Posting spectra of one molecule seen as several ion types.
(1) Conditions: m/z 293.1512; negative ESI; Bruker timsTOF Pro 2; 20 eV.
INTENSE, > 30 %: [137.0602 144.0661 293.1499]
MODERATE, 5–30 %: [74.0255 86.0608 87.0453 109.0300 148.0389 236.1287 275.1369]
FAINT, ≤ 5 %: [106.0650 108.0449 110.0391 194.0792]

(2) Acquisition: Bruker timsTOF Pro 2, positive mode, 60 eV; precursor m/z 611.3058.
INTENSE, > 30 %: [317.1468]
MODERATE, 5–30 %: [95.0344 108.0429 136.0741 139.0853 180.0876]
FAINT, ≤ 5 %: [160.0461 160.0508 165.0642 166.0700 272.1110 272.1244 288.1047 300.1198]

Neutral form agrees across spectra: 294.1585 from 293.1512 as [M-H]-, 294.1583 from 611.3058 as [2M+Na]+.
- Determine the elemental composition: C15H22N2O4
- Which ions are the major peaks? from the [M-H]- precursor, 236.1287 C13H18NO3-; 144.0661 C6H10NO3-; 137.0602 C8H9O2-; 109.0300 C6H5O2-; 74.0255 C2H4NO2-
- In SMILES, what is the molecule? CCOc1ccccc1OCC(=O)NCC(C)(C)C(N)=O
- What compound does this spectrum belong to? 3-[2-(2-ethoxyphenoxy)acetamido]-2,2-dimethylpropanamide
